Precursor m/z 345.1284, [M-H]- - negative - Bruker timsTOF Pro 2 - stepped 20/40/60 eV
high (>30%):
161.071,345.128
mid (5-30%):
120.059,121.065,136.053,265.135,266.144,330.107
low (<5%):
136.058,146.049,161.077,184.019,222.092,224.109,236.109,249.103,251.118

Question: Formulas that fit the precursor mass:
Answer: C18H22N2O3S (+1.6 ppm), C17H24ClFO4 (+2.8 ppm), C13H29Cl2N2O2P (+3.8 ppm), C19H23O4P (+6.6 ppm), C23H22OS (-10.0 ppm); 79 CHNOPSFCl formulas within 10 ppm
Question: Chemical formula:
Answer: C18H22N2O3S
Question: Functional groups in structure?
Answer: methoxy, tertiary amine, aniline nitrogen, sulfonamide, benzene ring
Question: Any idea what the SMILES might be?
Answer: COc1c(C)cc(S(=O)(=O)Nc2cccc3c2CN(C)C3)cc1C
